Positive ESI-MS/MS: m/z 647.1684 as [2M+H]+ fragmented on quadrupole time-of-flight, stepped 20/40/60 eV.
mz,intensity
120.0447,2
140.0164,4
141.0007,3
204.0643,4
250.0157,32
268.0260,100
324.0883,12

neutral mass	323.0803
fragments	140.0164 C6H6NOS+
formula	C13H16F3NO3S
smiles	CC(C)(C)S(=O)(=O)c1ccc(NC(=O)CC(F)(F)F)cc1
